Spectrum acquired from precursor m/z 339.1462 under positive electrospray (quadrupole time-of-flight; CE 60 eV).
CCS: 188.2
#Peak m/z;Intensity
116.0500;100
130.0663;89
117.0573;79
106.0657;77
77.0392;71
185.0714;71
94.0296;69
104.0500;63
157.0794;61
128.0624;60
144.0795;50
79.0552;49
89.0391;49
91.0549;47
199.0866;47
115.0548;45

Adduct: [M+H]+
Formula: C18H18N4O3
Smiles: CC(C)c1noc2nc(C3CC3)cc(C(=O)Nc3ncccc3O)c12
